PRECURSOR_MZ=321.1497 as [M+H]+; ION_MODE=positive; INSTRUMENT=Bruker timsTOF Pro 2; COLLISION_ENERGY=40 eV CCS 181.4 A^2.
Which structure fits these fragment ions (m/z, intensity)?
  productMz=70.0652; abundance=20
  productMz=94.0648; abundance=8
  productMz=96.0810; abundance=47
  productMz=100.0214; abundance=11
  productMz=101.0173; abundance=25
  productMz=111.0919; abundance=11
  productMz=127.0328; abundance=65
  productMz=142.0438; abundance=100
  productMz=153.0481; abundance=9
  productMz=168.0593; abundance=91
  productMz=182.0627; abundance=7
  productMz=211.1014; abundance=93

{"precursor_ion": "C14H21N6OS+", "formula": "C14H20N6OS", "groups": "tertiary amine; piperazine", "smiles": "Cc1nsc(N2CCN(C(C)c3nc(C4CC4)no3)CC2)n1"}
